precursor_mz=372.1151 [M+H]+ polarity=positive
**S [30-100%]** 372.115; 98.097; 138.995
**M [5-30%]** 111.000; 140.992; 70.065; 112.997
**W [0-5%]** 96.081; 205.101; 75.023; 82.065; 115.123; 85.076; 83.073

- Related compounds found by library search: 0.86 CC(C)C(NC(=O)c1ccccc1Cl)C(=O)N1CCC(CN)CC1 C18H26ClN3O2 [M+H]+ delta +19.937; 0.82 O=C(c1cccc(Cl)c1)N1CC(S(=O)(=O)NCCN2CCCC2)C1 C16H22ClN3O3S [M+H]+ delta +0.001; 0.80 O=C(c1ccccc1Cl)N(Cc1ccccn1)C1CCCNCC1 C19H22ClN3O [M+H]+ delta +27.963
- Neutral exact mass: 371.1070
- Composition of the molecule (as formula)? C16H22ClN3O3S
- Precursor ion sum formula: C16H23ClN3O3S+
- Interpreted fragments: 138.995 C7H4ClO+; 111.000 C6H4Cl+; 98.097 C6H12N+; 96.081 C6H10N+; 70.065 C4H8N+
- Best-matching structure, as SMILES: CN1CCC(NS(=O)(=O)C2CN(C(=O)c3cccc(Cl)c3)C2)CC1
- MS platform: Bruker timsTOF Pro 2
- Collision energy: 20/40/60 eV combined
- Collision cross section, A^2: 180.0
